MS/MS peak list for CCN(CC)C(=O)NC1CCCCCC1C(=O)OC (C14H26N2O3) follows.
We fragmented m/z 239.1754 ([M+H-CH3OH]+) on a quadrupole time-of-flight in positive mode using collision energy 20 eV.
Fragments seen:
# Peak m/z | Relative | Ion
95.086 | 64 | C7H11+
100.077 | 48 | C5H10NO+
123.082 | 27 | C8H11O+
124.090 | 75 | C8H12O+
153.140 | 6 | C9H17N2+
239.177 | 100 | C13H23N2O2+
